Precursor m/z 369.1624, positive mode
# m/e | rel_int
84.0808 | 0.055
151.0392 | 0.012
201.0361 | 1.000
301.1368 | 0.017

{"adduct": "[M+H]+", "neutral_mass": "368.1548", "candidate_formulas": "C16H25ClN6S (+0.4 ppm), C18H22F2N2O4 (+1.0 ppm), C17H27ClF2O4 (-4.0 ppm); 41 CHNOPSFCl formulas within 5 ppm", "formula": "C18H22F2N2O4", "precursor_ion": "C18H23F2N2O4+", "fragments": "201.0361 C9H7F2O3+; 84.0808 C5H10N+", "diagnostic_ions": "84.0808 = tetrahydropyridinium (piperidine type)", "rdbe": "8", "smiles": "COc1ccc(C(=O)N2CCC(NC(=O)C3CC3)CC2)cc1OC(F)F", "instrument": "Orbitrap ID-X", "collision_energy": "NCE 30%"}
